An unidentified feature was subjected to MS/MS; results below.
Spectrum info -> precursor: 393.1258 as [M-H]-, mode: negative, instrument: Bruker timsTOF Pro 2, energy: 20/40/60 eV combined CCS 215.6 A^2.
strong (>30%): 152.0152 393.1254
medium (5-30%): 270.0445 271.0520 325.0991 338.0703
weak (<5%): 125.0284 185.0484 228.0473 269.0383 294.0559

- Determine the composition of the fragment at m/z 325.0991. C18H14FN2O3-
- Neutral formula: C22H19FN2O4
- Which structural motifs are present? amide; benzene ring; furan; aryl fluoride
- Any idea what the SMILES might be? O=C(Nc1cc(F)ccc1OCC1CC1)c1cccc(NC(=O)c2ccco2)c1
